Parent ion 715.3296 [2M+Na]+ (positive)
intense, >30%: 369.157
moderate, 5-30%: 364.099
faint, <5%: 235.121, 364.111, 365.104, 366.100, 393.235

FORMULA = C19H23FN2O3
SMILES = COc1ccc(CN2CCC(NC(=O)c3ccc(C)o3)CC2)cc1F
NAME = N-{1-[(3-fluoro-4-methoxyphenyl)methyl]piperidin-4-yl}-5-methylfuran-2-carboxamide
INSTRUMENT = Bruker timsTOF Pro 2
COLLISION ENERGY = 20/40/60 eV combined
CCS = 261.4
